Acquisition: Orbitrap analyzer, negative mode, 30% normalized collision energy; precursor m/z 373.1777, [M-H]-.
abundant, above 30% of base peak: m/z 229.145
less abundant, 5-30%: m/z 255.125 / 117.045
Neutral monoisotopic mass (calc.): 374.1855. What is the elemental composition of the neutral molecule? C21H22N6O. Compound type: N-phenylureas. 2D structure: CN1CCC(NC(=O)Nc2ccc(C#N)cc2)CC1c1nc2ccccc2[nH]1. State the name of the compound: Glasdegib.
